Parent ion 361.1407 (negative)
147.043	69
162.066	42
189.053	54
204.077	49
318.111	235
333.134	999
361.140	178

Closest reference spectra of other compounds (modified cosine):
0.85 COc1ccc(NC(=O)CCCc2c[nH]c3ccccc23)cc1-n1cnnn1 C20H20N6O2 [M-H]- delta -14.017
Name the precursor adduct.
[M-H]-
Which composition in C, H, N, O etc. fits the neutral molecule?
C19H18N6O2
Count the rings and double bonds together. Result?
14
Predicted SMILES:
COc1ccc(NC(=O)CCc2c[nH]c3ccccc23)cc1-n1cnnn1
Which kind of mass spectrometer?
Orbitrap ID-X
Energy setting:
NCE 15
